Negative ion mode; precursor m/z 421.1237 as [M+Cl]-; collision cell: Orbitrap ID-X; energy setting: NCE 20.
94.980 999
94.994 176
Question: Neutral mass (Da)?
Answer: 386.1543
Question: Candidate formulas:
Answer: C23H19FN4O (0.0 ppm), C14H25ClF2N4O4 (+2.7 ppm), C16H31ClO6S (+3.4 ppm); 57 CHNOPSFCl formulas within 5 ppm
Question: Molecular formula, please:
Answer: C23H19FN4O
Question: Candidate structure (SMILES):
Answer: O=C(Cc1cccnc1)NCc1cn(-c2ccccc2)nc1-c1ccc(F)cc1
